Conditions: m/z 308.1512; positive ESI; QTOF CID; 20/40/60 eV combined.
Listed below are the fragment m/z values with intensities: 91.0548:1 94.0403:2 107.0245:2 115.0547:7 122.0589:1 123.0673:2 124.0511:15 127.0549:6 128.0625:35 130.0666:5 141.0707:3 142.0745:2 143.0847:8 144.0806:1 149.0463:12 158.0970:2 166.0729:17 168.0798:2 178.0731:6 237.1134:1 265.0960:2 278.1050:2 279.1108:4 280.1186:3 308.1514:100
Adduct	[M+H]+
Formula	C17H17N5O
Smiles	c12nc(N3Cc4ccccc4C4(CC4)C3)[nH]c(=O)c1cnn2C
